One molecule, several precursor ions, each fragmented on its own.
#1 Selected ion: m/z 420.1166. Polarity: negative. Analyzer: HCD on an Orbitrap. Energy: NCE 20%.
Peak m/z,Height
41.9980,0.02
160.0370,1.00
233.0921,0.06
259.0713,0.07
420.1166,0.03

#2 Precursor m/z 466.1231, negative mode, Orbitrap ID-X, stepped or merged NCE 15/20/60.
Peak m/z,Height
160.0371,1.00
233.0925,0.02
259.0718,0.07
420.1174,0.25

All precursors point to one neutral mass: 421.1239 from 420.1166 as [M-H]-; 421.1249 from 466.1231 as [M+HCOO]-.
{"formula": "C20H18F3N3O4", "fragments": "from the [M-H]- precursor, 259.0713 C13H11N2O4-, 233.0921 C12H13N2O3-", "smiles": "O=C(NCC1CC(=O)N(c2ccc3c(c2)OCO3)C1)Nc1cccc(C(F)(F)F)c1"}
